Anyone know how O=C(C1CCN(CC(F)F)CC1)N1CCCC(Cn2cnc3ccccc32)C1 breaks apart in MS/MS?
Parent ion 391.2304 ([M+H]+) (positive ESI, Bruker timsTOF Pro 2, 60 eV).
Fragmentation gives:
big peaks (over 30%) at m/z 120.062 [C5H8F2N+], 148.094 [C7H12F2N+], 158.078 [C8H10F2N+], 176.088 [C8H12F2NO+].
mid-size peaks (5 to 30%) at m/z 92.031 [C3H4F2N+], 93.058, 94.047 [C3H6F2N+], 118.066 [C8H8N+], 133.074 [C8H9N2+], 138.072 [C8H9FN+], 146.078 [C7H10F2N+], 148.057 [C6H8F2NO+].
